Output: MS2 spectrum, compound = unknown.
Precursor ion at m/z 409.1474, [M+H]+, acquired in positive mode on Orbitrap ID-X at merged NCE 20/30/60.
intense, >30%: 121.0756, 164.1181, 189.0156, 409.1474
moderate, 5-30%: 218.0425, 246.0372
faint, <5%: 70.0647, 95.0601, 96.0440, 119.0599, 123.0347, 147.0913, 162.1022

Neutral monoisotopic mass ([M+H]+): 409.1474 - 1.0073 = 408.1401 Da
Of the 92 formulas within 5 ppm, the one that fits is C19H19F3N4O3 (-2.0 ppm, RDBE 11).
Can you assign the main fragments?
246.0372 C10H7F3NO3+, loss of C9H13N3
218.0425 C9H7F3NO2+, loss of C10H13N3O
189.0156 C8H4F3O2+, loss of C11H16N4O
164.1181 C9H14N3+, loss of C10H6F3NO3
147.0913 C9H11N2+, loss of C10H9F3N2O3
121.0756 C7H9N2+, loss of C12H11F3N2O3
Fragment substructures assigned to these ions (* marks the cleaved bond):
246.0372 *C(=O)CNC(=O)c1ccc(OC(F)(F)F)cc1
218.0425 *CNC(=O)c1ccc(OC(F)(F)F)cc1
189.0156 *C(=O)c1ccc(OC(F)(F)F)cc1
164.1181 *N1CCN(c2ccccn2)CC1
Verdict: N-{2-OXO-2-[4-(PYRIDIN-2-YL)PIPERAZIN-1-YL]ETHYL}-4-(TRIFLUOROMETHOXY)BENZAMIDE, formula C19H19F3N4O3, SMILES O=C(NCC(=O)N1CCN(c2ccccn2)CC1)c1ccc(OC(F)(F)F)cc1.
